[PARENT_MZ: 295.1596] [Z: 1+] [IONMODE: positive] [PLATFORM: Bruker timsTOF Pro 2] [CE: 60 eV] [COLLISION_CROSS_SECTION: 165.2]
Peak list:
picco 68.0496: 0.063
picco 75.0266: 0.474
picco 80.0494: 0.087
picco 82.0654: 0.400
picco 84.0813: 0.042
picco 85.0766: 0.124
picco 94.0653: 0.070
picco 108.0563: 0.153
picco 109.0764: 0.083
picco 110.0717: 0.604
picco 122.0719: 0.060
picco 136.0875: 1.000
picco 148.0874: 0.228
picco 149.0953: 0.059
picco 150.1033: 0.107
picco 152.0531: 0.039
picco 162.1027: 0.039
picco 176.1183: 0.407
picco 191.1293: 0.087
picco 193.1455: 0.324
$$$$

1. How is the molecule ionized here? [M+H]+
2. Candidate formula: C14H22N4OS
3. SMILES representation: CSC(C)C(=O)N1CCC(c2nnc3n2CCC3)CC1
